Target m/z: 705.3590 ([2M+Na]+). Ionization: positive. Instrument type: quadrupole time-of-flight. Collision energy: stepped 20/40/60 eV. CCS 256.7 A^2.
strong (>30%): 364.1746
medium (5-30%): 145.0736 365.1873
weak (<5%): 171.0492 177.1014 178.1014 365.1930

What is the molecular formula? C18H23N5O2. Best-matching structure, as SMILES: N(C(=O)NCc1ccc(N2CCOCC2)nc1)C(C)c1ccccn1.
